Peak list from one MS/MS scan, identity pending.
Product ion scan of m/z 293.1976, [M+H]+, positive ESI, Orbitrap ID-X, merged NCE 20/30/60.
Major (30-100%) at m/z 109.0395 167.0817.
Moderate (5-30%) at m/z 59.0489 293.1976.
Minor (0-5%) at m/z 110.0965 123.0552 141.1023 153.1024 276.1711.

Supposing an [M+H]+ ion, M works out to 293.1976 - 1.0073 = 292.1903 Da.
Neutral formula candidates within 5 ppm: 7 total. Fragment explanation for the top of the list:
C15H24N4O2 +1.4 ppm, 100%
C12H25FN4O3 -2.6 ppm, 17%
C13H29N2O3P -4.3 ppm, 16%
Best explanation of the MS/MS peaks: C15H24N4O2 (+1.4 ppm, RDBE 6).
Key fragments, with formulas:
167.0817 C8H11N2O2+, loss of C7H14N2
141.1023 C7H13N2O+, loss of C8H12N2O
123.0552 C6H7N2O+, loss of C9H18N2O
109.0395 C5H5N2O+, loss of C10H20N2O
59.0489 C3H7O+, loss of C12H18N4O
Candidate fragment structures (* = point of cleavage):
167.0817 *C(=O)c1cnn(CCOC)c1C
141.1023 *c1cnn(CCOC)c1C
109.0395 *C(=O)c1cnn(*)c1C
59.0489 *CCOC
Assigned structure COCCn1ncc(C(=O)N2CC3CCCC3(N)C2)c1C; molecular formula C15H24N4O2.
